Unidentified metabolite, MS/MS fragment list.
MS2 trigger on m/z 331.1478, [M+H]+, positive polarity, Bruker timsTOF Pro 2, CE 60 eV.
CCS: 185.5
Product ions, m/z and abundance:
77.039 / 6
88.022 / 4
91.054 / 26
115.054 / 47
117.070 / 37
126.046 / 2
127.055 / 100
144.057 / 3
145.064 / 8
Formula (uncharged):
C18H22N2O2S
Structure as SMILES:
C1SCC(C(=O)NCC2CC2)N1C(=O)C1CC1c1ccccc1
Compound:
N-(cyclopropylmethyl)-3-(2-phenylcyclopropanecarbonyl)-1,3-thiazolidine-4-carboxamide
